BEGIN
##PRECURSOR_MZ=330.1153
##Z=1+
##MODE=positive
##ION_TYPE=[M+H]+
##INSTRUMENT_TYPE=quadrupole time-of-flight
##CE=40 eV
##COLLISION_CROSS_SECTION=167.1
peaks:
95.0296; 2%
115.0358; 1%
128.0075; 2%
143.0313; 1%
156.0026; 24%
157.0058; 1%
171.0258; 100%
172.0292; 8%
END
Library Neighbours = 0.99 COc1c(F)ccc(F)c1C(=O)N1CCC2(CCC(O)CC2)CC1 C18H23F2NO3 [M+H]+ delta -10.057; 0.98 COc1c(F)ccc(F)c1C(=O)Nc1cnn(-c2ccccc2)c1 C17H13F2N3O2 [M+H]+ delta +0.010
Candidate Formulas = C15H17F2NO5 (+1.7 ppm), C13H22F3NOS2 (-4.5 ppm), C12H24ClNO5S (+5.0 ppm), C14H19NO8 (-9.2 ppm), C11H13F2N7O3 (+9.8 ppm); 58 CHNOPSFCl formulas within 10 ppm
Formula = C15H17F2NO5
Smiles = COCC1(C(=O)O)CCN(C(=O)c2c(F)ccc(F)c2OC)C1
